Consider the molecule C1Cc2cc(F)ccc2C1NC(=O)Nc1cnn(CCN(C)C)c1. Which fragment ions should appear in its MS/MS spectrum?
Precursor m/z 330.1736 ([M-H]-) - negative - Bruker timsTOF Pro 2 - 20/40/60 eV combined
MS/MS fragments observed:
(81.033,12)
(95.030,8) C6H4F-
(108.021,3) C4H2N3O-
(133.045,16) C9H6F-
(148.056,100) C9H7FN-
(150.071,3) C9H9FN-
(153.114,55) C7H13N4-
(176.052,15) C10H7FNO-
(330.174,66) C17H21FN5O-
